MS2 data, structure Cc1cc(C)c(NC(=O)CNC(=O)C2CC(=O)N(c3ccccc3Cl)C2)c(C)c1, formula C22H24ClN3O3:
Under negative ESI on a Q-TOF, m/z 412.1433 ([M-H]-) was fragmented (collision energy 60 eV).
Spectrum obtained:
Large: m/z 98.025 [C4H4NO2-]
Medium: m/z 84.008 [C3H2NO2-]	94.031 [C5H4NO-]	96.045 [C5H6NO-]	109.016	124.041 [C6H6NO2-]	126.010 [C6H5ClN-]
Small: m/z 90.035 [C6H4N-]
